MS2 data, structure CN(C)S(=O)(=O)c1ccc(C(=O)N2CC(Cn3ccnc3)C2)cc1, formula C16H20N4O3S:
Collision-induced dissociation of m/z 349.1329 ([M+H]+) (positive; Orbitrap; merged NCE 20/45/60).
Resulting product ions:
#1 349.1325:100 "C16H21N4O3S+"
#2 241.1208:16
#3 212.0374:37 "C9H10NO3S+"
#4 148.0754:61 "C9H10NO+"
#5 139.0864:5
#6 121.0758:4 "C7H9N2+"
#7 120.0806:4 "C8H10N+"
#8 109.0758:8 "C6H9N2+"
#9 105.0333:2 "C7H5O+"
#10 104.0255:3 "C7H4O+"
#11 92.0162:8 "C2H6NOS+"
#12 81.0445:2 "C4H5N2+"
#13 69.0445:6 "C3H5N2+"
